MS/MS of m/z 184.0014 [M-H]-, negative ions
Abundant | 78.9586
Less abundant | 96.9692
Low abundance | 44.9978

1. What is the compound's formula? C3H8NO6P
2. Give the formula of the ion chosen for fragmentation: C3H7NO6P-
3. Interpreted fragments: 96.9692 H2O4P-, 78.9586 O3P-
4. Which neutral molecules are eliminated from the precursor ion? C3H5NO2 (a serine residue) to 96.9692
5. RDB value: 1
6. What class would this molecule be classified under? Amino acids, peptides, and analogues
7. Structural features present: carboxylic acid; primary amine; phosphate
8. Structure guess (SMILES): NC(COP(=O)(O)O)C(=O)O
9. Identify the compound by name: dl-O-Phosphoserine
10. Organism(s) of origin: Escherichia coli, Homo sapiens, Caenorhabditis elegans, among others
11. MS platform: Orbitrap ID-X
12. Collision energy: 60% (normalized)
